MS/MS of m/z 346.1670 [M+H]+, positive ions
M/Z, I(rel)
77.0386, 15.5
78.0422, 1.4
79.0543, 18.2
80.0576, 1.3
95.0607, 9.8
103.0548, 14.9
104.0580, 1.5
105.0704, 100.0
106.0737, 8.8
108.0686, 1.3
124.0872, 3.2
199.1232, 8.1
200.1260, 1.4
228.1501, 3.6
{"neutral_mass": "345.1590", "formula": "C20H19N5O", "rdbe": "14", "smiles": "N#Cc1c[nH]c(C(=O)N2CCc3c(ncn3CCc3ccccc3)C2)c1", "instrument": "Bruker timsTOF Pro 2", "collision_energy": "60 eV", "ccs": "188.1"}
